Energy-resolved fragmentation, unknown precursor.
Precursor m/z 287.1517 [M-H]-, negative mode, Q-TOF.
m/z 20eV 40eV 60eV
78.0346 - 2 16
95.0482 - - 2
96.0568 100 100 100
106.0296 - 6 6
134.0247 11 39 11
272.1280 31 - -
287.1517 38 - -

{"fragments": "272.1280 C14H16N4O2-; 134.0247 C7H4NO2-; 96.0568 C4H6N3-; 78.0346 C5H4N-", "formula": "C15H20N4O2", "smiles": "COc1ccc(NC(=O)C(C)Cn2nc(C)nc2C)cc1"}
